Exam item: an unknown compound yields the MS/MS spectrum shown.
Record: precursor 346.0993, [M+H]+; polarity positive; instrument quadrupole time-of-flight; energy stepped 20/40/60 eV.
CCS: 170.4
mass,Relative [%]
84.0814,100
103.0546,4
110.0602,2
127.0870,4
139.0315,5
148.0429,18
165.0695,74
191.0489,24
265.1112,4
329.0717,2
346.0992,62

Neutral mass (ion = [M+H]+): 346.0993 - 1.0073 = 345.0920 Da.
Tolerance 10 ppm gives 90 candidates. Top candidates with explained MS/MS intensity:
C9H17F2N5O5S +0.5 ppm, 55%
C8H15F3N7O3P -1.7 ppm, 57%
C14H20ClN3O3S +1.8 ppm, 57%
C10H10F3N9O2 +3.1 ppm, 56%
Explained-intensity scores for C14H20ClN3O3S and C8H15F3N7O3P are indistinguishable; the molecular formula is C14H20ClN3O3S (+1.8 ppm, RDBE 6).
Going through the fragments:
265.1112 C14H18ClN2O+, loss of H3NO2S
165.0695 C5H13N2O2S+, loss of C9H8ClNO
148.0429 C5H10NO2S+, loss of C9H11ClN2O
139.0315 C8H8Cl+, loss of C6H13N3O3S
127.0870 C6H11N2O+, loss of C8H10ClNO2S
103.0546 C8H7+, loss of C6H14ClN3O3S
84.0814 C5H10N+, loss of C9H11ClN2O3S; tetrahydropyridinium (piperidine type)
These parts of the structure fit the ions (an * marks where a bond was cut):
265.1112 *C1CCCN(C(=O)NCCc2cccc(Cl)c2)C1
165.0695 *N1CCCC(S(N)(=O)=O)C1
139.0315 *CCc1cccc(Cl)c1
127.0870 *NC(=O)N1CCCC(*)C1
The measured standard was N-[2-(3-chlorophenyl)ethyl]-3-sulfamoylpiperidine-1-carboxamide (C14H20ClN3O3S), SMILES NS(=O)(=O)C1CCCN(C(=O)NCCc2cccc(Cl)c2)C1.
